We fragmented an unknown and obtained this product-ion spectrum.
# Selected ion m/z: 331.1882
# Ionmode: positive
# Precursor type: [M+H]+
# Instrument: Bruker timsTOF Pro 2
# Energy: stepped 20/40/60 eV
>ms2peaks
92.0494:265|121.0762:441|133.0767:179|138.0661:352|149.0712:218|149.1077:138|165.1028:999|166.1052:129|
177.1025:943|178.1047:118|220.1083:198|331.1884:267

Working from [M+H]+: M = 331.1882 - 1.0073 = 330.1809 Da.
My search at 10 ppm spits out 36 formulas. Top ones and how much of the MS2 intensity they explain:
C16H22N6O2 +1.5 ppm, 94%
C13H23FN6O3 -1.9 ppm, 89%
C14H27N4O3P -3.5 ppm, 89%
C11H23ClN10 +4.1 ppm, 94%
Fragments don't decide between C16H22N6O2 and C11H23ClN10 here. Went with C16H22N6O2 (+1.5 ppm, RDBE 9).
Proposed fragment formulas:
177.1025 C10H13N2O+, loss of C6H10N4O
165.1028 C9H13N2O+, loss of C7H10N4O
138.0661 C6H8N3O+, loss of C10H15N3O
121.0762 C7H9N2+, loss of C9H14N4O2
92.0494 C6H6N+, loss of C10H17N5O2
Candidate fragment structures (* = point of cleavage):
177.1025 *Cc1cccnc1N1CCOCC1
165.1028 *c1cccnc1N1CCOCC1
138.0661 *C(=O)Nc1cnn(CC)c1
92.0494 *Cc1cccnc1*
Result: 3-(1-ethyl-1H-pyrazol-4-yl)-1-{[2-(morpholin-4-yl)pyridin-3-yl]methyl}urea | C16H22N6O2 | CCn1cc(NC(=O)NCc2cccnc2N2CCOCC2)cn1
